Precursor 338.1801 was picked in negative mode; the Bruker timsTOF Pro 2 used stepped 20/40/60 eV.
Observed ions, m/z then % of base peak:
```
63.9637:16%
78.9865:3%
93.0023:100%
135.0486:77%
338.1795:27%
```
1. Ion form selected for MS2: [M-H]-
2. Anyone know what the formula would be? C18H29NO3S
3. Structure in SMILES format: CC(C)(C)c1ccc(CCNC(=O)C(C)S(=O)(=O)CCC)cc1
